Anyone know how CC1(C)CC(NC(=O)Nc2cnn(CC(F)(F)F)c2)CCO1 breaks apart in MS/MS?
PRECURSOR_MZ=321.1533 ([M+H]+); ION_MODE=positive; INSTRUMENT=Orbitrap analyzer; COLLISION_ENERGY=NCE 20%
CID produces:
tall	95.086 [C7H11+] / 209.065 [C6H8F3N4O+]
medium	69.070 [C5H9+] / 74.060 [C3H8NO+] / 113.096 [C7H13O+] / 265.091 [C9H12F3N4O2+]
short	192.038 [C6H5F3N3O+] / 321.154 [C13H20F3N4O2+]
